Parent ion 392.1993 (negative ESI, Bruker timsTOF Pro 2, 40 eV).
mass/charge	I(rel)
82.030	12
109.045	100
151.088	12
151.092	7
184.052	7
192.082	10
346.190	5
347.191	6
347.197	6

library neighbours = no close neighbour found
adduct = [M+HCOO]-
neutral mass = 347.2009
candidate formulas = C19H26FN3O2 (+0.6 ppm), C17H25F4N3 (+7.6 ppm), C11H27F2N5O5 (+8.8 ppm); 26 CHNOPSFCl formulas within 10 ppm
formula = C19H26FN3O2
precursor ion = C20H27FN3O4-
fragments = 151.088 C8H11N2O-, 109.045 C7H6F-, 82.030 C4H4NO-
smiles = CCC(NC(=O)NCC1CC(=O)N(C2CC2)C1)c1ccc(C)c(F)c1
